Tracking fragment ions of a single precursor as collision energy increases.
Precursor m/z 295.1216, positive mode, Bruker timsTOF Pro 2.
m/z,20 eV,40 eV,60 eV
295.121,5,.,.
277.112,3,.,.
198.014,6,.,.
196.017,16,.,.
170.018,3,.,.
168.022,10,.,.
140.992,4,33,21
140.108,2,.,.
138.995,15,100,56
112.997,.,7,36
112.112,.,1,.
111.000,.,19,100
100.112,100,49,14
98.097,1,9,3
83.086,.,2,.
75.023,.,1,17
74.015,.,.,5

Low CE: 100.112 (C6H14N+) most intense. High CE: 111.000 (C6H4Cl+) most intense.
ADDUCT	[M+H]+
FRAGMENTS	196.017 C9H7ClNO2+; 138.995 C7H4ClO+; 111.000 C6H4Cl+; 100.112 C6H14N+; 75.023 C6H3+
FORMULA	C15H19ClN2O2
NAME	N-[2-(azepan-1-yl)-2-oxoethyl]-4-chlorobenzamide
SMILES	O=C(NCC(=O)N1CCCCCC1)c1ccc(Cl)cc1
